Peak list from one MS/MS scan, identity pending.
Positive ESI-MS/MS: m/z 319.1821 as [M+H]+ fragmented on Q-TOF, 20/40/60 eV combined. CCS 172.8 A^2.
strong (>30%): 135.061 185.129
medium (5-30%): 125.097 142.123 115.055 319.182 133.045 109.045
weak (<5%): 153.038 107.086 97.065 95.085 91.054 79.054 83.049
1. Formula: C18H23FN2O2
2. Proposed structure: CC1(C)C(NC(=O)NC2CCc3cc(F)ccc32)C2CCOC21
3. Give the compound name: 3-{7,7-dimethyl-2-oxabicyclo[3.2.0]heptan-6-yl}-1-(5-fluoro-2,3-dihydro-1H-inden-1-yl)urea
